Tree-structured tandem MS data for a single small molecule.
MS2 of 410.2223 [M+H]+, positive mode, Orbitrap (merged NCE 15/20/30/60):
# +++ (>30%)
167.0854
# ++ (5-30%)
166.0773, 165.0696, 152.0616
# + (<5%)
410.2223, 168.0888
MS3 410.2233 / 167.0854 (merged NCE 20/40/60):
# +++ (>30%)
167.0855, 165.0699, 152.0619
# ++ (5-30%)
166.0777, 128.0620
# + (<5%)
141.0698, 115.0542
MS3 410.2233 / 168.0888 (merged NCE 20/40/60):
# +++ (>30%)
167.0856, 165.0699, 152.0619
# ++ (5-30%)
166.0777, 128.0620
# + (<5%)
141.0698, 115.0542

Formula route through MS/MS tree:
C27H28N3O+, minus C14H17N3O gives C13H11+
1. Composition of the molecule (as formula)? C27H27N3O
2. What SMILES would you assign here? C(C(=O)N1CCN(C(c2ccccc2)c2ccccc2)CC1)c1c[nH]c2ccccc12
